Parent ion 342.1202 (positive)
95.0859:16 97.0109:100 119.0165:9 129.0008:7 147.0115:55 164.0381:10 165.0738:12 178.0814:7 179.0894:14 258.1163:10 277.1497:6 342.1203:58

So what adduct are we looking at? [M+H]+
Give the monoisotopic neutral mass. 341.1119
Give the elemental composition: C16H23NO3S2
What's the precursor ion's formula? C16H24NO3S2+
Which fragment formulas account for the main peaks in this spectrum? 147.0115 C5H7O3S+, 97.0109 C5H5S+, 95.0859 C7H11+
How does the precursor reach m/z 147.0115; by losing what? C11H17NS
What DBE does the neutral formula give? 6
Give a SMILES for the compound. O=C(CC1CS(=O)(=O)C1)NCC1(c2cccs2)CCCCC1
What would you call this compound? 2-(1,1-dioxo-1lambda6-thietan-3-yl)-N-{[1-(thiophen-2-yl)cyclohexyl]methyl}acetamide
Which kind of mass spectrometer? Bruker timsTOF Pro 2
Which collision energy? 20/40/60 eV combined
CCS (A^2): 179.4
